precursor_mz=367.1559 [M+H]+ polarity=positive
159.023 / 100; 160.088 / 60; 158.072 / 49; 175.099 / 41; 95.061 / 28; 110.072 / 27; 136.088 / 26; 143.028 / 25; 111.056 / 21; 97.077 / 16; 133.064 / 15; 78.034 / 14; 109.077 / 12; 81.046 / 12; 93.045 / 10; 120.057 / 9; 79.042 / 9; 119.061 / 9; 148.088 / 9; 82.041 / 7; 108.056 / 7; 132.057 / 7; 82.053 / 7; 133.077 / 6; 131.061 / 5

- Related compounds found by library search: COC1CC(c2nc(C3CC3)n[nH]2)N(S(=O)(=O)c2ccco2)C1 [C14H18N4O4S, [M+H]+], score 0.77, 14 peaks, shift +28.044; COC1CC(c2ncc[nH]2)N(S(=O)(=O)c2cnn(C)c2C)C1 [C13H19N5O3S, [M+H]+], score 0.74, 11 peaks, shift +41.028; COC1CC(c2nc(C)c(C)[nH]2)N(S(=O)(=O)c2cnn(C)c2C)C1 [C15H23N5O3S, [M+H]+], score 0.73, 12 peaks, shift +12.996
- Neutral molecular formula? C15H22N6O3S
- Composition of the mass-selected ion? C15H23N6O3S+
- Assign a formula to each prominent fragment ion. 175.099 C9H11N4+; 160.088 C9H10N3+; 158.072 C9H8N3+; 143.028 C5H7N2OS+; 136.088 C7H10N3+; 110.072 C5H8N3+; 97.077 C5H9N2+; 95.061 C5H7N2+
- What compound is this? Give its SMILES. COC1CC(c2nc(C3CC3)n[nH]2)N(S(=O)(=O)c2cnn(C)c2C)C1
- Instrument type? Bruker timsTOF Pro 2
- Which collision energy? 60 eV
